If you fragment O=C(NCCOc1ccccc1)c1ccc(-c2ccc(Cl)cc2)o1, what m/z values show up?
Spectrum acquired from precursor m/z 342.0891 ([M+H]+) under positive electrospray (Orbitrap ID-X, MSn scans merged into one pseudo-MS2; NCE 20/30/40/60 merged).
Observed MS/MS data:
weak (≤ 5 %) | 63.023, 72.984, 123.000, 132.057
medium (5–30 %) | 88.031, 99.000, 113.038, 114.046, 342.089
strong (> 30 %) | 149.015, 205.005, 248.048
